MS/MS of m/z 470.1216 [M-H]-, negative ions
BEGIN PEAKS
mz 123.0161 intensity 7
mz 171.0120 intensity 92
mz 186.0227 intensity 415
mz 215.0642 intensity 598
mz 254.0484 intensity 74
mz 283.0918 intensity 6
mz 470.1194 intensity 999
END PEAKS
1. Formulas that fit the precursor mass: C23H25N3O4S2 (+0.5 ppm), C14H29Cl2F2N5O4S (+0.7 ppm), C14H25F4N3O8S (-2.1 ppm), C16H27F5NO5PS (+4.5 ppm); 158 CHNOPSFCl formulas within 5 ppm
2. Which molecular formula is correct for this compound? C23H25N3O4S2
3. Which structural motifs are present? amide; methoxy; aniline nitrogen; sulfonamide; benzene ring
4. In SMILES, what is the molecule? COc1ccc(S(=O)(=O)NCCCC(=O)Nc2ccc(Sc3ccc(N)cc3)cc2)cc1
5. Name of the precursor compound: BI-6C9
6. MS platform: Orbitrap ID-X
7. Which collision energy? 20% (normalized)
